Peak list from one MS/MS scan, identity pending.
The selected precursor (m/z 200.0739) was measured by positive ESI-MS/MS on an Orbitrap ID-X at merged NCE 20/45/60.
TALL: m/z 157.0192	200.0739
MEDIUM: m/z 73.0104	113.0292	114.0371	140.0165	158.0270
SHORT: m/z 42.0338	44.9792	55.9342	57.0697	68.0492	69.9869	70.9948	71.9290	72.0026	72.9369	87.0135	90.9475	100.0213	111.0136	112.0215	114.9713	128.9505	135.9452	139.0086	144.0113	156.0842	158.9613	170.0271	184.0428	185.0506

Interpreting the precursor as [M+H]+ gives M = 200.0739 - 1.0073, i.e. 199.0666 Da.
Tolerance 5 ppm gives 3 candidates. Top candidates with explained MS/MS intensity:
C9H13NO2S -0.4 ppm, 91%
C7H7F2N5 -1.6 ppm, 51%
C4H14ClN5S +3.9 ppm, 18%
Anyone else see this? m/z 113.0292 fits C5H7NS+ from C9H13NO2S but nothing from C7H7F2N5.
Most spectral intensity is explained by C9H13NO2S; it sits at -0.4 ppm with RDBE 4.
Interpretation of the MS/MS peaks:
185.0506 C8H11NO2S+, loss of a methyl radical (CH3)
158.0270 C6H8NO2S+, loss of propene (C3H6)
157.0192 C6H7NO2S+, loss of C3H7
144.0113 C5H6NO2S+, loss of butene (C4H8)
140.0165 C6H6NOS+, loss of C3H8O
114.0371 C5H8NS+, loss of C4H6O2
113.0292 C5H7NS+, loss of C4H7O2
112.0215 C5H6NS+, loss of C4H8O2
Portions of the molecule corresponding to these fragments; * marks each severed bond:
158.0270 *Cc1nc(C)c(C(=O)O)s1
157.0192 *Cc1nc(C)c(C(=O)O)s1
144.0113 *c1nc(C)c(C(=O)O)s1
140.0165 *Cc1nc(C)c(C(*)=O)s1
Best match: Cc1nc(CC(C)C)sc1C(=O)O [C9H13NO2S]
